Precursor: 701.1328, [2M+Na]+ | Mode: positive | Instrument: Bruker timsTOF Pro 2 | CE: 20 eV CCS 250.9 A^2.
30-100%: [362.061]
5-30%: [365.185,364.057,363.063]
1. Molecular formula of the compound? C14H17N3O3S2
